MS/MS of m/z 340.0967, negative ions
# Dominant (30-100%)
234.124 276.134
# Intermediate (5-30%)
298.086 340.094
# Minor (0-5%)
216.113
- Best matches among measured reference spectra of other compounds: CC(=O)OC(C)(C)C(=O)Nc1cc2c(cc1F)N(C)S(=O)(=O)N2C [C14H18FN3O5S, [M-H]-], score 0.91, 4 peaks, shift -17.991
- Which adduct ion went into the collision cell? [M-H]-
- Formulas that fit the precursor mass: C12H21FNO7P (0.0 ppm), C12H21F2N3O2S2 (-1.0 ppm), C14H19N3O5S (-1.7 ppm), C12H16ClF4N5 (+2.8 ppm), C18H11N7O (+4.3 ppm); 36 CHNOPSFCl formulas within 5 ppm
- What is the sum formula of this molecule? C14H19N3O5S
- Annotate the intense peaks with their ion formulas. 298.086 C12H16N3O4S-; 276.134 C14H18N3O3-
- Which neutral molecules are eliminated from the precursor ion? C2H2O (ketene) to 298.086; O2S (sulfur dioxide) to 276.134
- 2D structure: CC(=O)OC(C)(C)C(=O)Nc1ccc2c(c1)N(C)S(=O)(=O)N2C
- MS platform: Orbitrap ID-X
- Which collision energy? NCE 15%
